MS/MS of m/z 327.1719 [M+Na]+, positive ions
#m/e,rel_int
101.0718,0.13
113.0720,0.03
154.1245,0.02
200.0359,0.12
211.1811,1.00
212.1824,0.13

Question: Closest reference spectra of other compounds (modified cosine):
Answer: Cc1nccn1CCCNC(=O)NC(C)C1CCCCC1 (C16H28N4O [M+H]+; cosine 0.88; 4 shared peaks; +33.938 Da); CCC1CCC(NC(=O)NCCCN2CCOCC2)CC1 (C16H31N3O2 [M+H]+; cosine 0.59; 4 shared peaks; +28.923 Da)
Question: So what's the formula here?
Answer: C14H28N2O3S
Question: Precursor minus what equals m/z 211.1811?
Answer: C2H5NaO2S
Question: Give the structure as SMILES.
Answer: CCS(=O)(=O)CC(C)NC(=O)N1CC(C)CCCC1C
Question: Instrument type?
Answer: Bruker timsTOF Pro 2
Question: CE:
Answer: 40 eV
Question: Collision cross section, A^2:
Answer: 178.4
